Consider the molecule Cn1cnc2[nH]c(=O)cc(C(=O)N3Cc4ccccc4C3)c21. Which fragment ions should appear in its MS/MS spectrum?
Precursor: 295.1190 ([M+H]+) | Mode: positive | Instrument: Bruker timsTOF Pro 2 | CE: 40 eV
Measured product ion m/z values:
150.067 (1000), 148.051 (914), 295.119 (822), 178.062 (756), 132.056 (490), 176.046 (309), 121.065 (210), 120.057 (107), 118.065 (97), 146.060 (91), 277.107 (74), 252.113 (66), 81.045 (65)
Ion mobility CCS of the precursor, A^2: 261.8
